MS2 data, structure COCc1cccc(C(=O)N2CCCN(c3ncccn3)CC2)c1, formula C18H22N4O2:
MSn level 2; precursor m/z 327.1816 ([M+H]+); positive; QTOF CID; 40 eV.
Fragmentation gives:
77.039 (3, C6H5+), 89.039 (25, C7H5+), 91.054 (7, C7H7+), 119.049 (11, C8H7O+), 121.065 (21, C8H9O+), 149.060 (100, C9H9O2+)
